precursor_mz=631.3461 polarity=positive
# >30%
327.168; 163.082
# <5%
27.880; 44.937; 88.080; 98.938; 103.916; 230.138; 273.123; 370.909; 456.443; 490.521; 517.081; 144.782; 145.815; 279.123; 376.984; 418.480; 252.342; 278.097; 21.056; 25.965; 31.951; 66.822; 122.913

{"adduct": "[2M+Na]+", "formula": "C17H24N2O3", "rdbe": "7", "smiles": "COc1cc2c(cc1OC)CN(CCN1CCCC1=O)CC2", "instrument": "Bruker timsTOF Pro 2", "collision_energy": "60 eV", "ccs": "236.2"}
